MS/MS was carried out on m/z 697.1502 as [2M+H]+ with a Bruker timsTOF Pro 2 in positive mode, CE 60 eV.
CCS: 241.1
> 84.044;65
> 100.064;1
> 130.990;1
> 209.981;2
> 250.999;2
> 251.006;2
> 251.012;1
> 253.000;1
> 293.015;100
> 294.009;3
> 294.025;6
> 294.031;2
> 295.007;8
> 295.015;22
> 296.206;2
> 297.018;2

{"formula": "C14H18ClFN2O3S", "fragments": "84.044 C4H6NO+", "groups": "lactam; sulfonamide; benzene ring; aryl fluoride; aryl chloride", "smiles": "C1(NS(=O)(=O)c2cc(F)ccc2Cl)CC(=O)N(C(C)(C)C)C1", "name": "N-(1-tert-butyl-5-oxopyrrolidin-3-yl)-2-chloro-5-fluorobenzene-1-sulfonamide"}
